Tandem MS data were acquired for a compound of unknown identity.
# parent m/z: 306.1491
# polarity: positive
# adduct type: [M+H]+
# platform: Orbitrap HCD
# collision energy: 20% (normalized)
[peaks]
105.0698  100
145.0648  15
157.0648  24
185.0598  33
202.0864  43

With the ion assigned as [M+H]+, the free molecule has mass 306.1491 - 1.0073 = 305.1418.
There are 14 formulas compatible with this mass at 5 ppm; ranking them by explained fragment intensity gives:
C20H19NO2 +0.8 ppm, 100%
C17H20FNO3 -2.9 ppm, 100%
C10H17F2N7O2 +2.1 ppm, 93%
C7H18F3N7O3 -1.6 ppm, 85%
C12H21ClFN5O -0.1 ppm, 82%
Parsimony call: C20H19NO2 (+0.8 ppm, RDBE 12) beats C17H20FNO3, which covers the fragments equally but needs more heteroatom kinds.
Product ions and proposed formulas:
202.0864 C12H12NO2+, loss of C8H8
185.0598 C12H9O2+, loss of C8H11N
157.0648 C11H9O+, loss of C9H11NO
145.0648 C10H9O+, loss of C10H11NO
105.0698 C8H9+, loss of C12H11NO2
Annotation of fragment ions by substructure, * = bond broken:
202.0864 *NC(=O)COc1cccc2ccccc12
185.0598 *C(=O)COc1cccc2ccccc12
157.0648 *COc1cccc2ccccc12
145.0648 *Oc1cccc2ccccc12
Identified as CC(NC(=O)COc1cccc2ccccc12)c1ccccc1 (molecular formula C20H19NO2).
